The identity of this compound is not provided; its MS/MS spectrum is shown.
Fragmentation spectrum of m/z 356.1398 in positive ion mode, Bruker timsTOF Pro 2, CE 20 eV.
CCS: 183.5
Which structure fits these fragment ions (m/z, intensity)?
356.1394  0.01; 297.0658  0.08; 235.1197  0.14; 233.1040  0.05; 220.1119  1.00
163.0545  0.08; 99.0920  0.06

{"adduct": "[M+H]+", "formula": "C14H21N5O4S", "smiles": "CC(C)NS(=O)(=O)N1CCN(Cc2nc(-c3ccco3)no2)CC1"}
